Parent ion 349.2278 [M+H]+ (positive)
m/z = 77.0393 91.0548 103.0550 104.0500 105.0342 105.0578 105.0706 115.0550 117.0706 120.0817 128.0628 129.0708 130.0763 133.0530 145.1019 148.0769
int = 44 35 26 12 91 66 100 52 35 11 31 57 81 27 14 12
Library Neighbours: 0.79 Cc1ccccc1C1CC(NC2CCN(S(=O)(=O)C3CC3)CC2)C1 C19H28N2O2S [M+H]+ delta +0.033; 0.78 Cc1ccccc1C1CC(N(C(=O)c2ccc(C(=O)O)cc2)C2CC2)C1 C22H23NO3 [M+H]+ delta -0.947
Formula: C23H28N2O
Fragments: 105.0706 C8H9+; 105.0578 C7H7N+; 105.0342 C7H5O+
Rdbe: 11
Groups: amide; primary amine; benzene ring
Smiles: Cc1ccccc1C1CC(N(C(=O)c2ccc(C(C)N)cc2)C2CC2)C1
Instrument: Bruker timsTOF Pro 2
Collision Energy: 60 eV
Ccs: 195.0
